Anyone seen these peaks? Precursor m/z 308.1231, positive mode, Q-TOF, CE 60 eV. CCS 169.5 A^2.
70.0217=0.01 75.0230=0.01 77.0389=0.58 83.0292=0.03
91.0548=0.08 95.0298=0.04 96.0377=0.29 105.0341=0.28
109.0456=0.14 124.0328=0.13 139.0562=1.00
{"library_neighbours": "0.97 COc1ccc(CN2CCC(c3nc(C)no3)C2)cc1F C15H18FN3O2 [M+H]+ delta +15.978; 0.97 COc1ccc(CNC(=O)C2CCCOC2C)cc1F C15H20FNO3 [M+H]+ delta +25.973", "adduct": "[M+H]+", "neutral_mass": "307.1155", "candidate_formulas": "C15H18FN3OS (+1.2 ppm), C14H20ClF2NO2 (+2.5 ppm), C15H21N3S2 (-6.1 ppm); 38 CHNOPSFCl formulas within 10 ppm", "formula": "C15H18FN3OS", "fragments": "139.0562 C8H8FO+; 109.0456 C7H6F+; 105.0341 C7H5O+; 96.0377 C6H5F+; 95.0298 C6H4F+; 91.0548 C7H7+; 83.0292 C5H4F+; 77.0389 C6H5+", "groups": "methoxy, thioether, benzene ring, aryl fluoride", "name": "3-{[(3-fluoro-4-methoxyphenyl)methyl]sulfanyl}-5H,6H,7H,8H,9H-[1,2,4]triazolo[4,3-a]azepine", "smiles": "COc1ccc(CSc2nnc3n2CCCCC3)cc1F"}
